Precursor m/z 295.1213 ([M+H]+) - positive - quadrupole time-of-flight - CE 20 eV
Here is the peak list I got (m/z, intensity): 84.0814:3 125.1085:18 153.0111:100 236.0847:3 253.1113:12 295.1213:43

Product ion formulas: 253.1113 C13H18ClN2O+, 153.0111 C8H6ClO+, 125.1085 C7H13N2+
Assignment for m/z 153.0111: C8H6ClO+
MolecularFormula: C15H19ClN2O2
Functional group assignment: amide; benzene ring; pyrrolidine; aryl chloride
Propose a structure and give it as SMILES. C(C)(=O)NCC1CCN(C(=O)c2ccc(C)cc2Cl)C1
Name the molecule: N-{[1-(2-chloro-4-methylbenzoyl)pyrrolidin-3-yl]methyl}acetamide
